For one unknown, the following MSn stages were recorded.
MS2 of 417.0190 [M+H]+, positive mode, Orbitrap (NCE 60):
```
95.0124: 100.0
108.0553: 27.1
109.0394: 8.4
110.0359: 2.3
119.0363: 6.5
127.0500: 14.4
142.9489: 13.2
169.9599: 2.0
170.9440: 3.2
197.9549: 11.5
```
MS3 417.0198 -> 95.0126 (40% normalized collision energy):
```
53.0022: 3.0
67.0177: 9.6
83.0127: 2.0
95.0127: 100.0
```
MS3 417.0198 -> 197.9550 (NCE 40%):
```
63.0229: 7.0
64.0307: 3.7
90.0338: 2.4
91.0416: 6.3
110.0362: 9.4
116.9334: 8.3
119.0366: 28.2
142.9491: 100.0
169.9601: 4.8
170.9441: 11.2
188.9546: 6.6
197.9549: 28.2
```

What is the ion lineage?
C17H14BrN4O4+ -(C12H11BrN4O2)-> C5H3O2+
C17H14BrN4O4+ -(C10H9N3O3)-> C7H5BrNO+
Q: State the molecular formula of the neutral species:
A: C17H13BrN4O4
Q: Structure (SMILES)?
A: Cc1cc(C(=O)NN=Cc2cc(Br)ccc2OC(=O)c2ccco2)n[nH]1
Q: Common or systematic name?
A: 4-bromo-2-[(E)-{2-[(3-methyl-1H-pyrazol-5-yl)carbonyl]hydrazinylidene}methyl]phenyl furan-2-carboxylate
